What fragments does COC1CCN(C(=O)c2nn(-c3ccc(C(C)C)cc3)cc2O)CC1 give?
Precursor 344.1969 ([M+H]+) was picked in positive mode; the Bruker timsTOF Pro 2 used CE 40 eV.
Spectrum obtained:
84.0810|158 <C5H10N+>
116.1077|122 <C6H14NO+>
146.0968|29
229.0976|999 <C13H13N2O2+>
Collision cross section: 190.6
